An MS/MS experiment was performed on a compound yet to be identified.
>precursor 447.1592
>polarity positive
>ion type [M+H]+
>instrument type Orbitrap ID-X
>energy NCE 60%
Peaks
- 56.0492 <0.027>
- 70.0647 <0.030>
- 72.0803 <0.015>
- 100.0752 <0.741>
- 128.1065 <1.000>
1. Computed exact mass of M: 446.1521
2. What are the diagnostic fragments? 100.0752 = methylene-morpholinium
3. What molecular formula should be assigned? C22H24ClFN4O3
4. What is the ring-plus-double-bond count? 12
5. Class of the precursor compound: Benzodiazines
6. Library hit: Gefitinib
7. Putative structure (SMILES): COc1cc2ncnc(Nc3ccc(F)c(Cl)c3)c2cc1OCCCN1CCOCC1
